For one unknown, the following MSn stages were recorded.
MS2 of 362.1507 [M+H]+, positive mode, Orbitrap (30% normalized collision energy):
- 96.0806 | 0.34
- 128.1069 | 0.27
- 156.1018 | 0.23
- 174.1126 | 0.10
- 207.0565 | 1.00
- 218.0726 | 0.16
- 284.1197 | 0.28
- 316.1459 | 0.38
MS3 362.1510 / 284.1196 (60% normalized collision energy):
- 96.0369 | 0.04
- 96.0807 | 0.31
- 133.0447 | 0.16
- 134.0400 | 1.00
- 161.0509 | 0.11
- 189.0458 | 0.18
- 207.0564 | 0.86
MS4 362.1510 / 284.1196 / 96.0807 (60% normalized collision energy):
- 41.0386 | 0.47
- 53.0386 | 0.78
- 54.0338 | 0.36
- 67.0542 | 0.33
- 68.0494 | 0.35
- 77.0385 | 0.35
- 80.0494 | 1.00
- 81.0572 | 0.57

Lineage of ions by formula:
C18H21FN3O4+, minus C2H6O3 gives C16H15FN3O+, minus C10H5FN2O gives C6H10N+
formula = C18H20FN3O4
smiles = c1c(-c2ccc(F)cc2)n[nH]c1C(=O)N1CCC(COC)(C(=O)O)CC1
